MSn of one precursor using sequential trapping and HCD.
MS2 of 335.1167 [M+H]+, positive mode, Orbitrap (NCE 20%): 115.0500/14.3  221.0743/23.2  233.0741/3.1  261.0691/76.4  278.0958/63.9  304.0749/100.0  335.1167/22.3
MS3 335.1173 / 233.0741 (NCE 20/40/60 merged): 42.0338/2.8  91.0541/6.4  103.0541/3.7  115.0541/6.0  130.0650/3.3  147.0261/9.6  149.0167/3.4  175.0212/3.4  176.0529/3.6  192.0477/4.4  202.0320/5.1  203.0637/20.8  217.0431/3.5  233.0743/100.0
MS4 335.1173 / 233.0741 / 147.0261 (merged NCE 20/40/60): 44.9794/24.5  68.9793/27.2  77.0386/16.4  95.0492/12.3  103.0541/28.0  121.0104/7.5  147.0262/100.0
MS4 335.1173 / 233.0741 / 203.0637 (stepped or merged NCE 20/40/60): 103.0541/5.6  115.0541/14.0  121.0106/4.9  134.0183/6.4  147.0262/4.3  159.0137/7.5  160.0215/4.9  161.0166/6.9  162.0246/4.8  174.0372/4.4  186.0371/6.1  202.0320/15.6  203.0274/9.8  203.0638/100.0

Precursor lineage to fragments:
C15H19N4O3S+, minus C3H6N2O2 gives C12H13N2OS+, minus CH2O gives C11H11N2S+
What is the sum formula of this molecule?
C15H18N4O3S
Which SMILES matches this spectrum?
CNC(=O)NC(=O)Cn1cnc2sc3c(c2c1=O)CCCCC3
